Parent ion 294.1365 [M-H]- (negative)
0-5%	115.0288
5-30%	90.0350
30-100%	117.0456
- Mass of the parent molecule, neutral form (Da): 295.1433
- Formula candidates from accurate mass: C16H17N5O (+1.6 ppm), C8H18F5N5O (+2.1 ppm), C15H21NO5 (+6.1 ppm); 20 CHNOPSFCl formulas within 10 ppm
- What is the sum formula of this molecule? C16H17N5O
- Resolved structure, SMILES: CN(C)c1cc(CNC(=O)c2n[nH]c3ccccc23)ccn1
- Instrument: Bruker timsTOF Pro 2
- Energy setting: 60 eV
- CCS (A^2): 173.7
